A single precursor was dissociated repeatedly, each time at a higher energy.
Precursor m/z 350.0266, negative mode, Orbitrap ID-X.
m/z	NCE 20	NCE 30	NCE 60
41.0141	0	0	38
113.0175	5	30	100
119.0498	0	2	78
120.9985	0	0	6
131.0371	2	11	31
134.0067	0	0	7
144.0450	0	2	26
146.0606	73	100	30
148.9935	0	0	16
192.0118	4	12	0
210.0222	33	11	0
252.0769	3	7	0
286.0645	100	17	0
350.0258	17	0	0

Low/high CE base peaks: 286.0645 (C14H12N3O2S-) / 113.0175 (C4H5N2S-).
Give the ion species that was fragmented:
[M-H]-
Note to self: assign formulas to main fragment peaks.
286.0645 C14H12N3O2S-, 210.0222 C9H8NO3S-, 148.9935 C7H3NOS-, 146.0606 C9H8NO-, 131.0371 C8H5NO-, 119.0498 C8H7O-, 113.0175 C4H5N2S-
Empirical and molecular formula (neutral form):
C14H13N3O4S2
Canonical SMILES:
Cc1cnc(NC(=O)C2=C(O)c3ccccc3S(=O)(=O)N2C)s1
What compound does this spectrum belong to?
meloxicam
